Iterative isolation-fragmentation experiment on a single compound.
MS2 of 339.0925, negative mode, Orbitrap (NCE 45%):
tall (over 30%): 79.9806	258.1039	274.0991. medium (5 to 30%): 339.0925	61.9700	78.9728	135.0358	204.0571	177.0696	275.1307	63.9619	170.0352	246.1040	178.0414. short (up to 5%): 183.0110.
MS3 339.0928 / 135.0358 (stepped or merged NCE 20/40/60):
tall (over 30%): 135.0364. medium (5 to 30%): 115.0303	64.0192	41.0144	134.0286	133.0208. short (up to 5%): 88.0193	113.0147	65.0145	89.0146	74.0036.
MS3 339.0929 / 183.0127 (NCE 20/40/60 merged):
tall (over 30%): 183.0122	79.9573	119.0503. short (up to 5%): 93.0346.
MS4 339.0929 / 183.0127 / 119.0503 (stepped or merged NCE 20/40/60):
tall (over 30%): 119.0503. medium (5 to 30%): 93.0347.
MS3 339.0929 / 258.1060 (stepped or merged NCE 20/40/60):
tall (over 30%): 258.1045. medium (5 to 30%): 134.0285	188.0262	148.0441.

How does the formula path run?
C14H16FN4O3S-, minus C7H12N2O3S gives C7H4FN2-
Adduct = [M-H]-
Formula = C14H17FN4O3S
Smiles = c1(F)cc2[nH]cnc2cc1C(=O)N1CCCC(CS(N)(=O)=O)C1
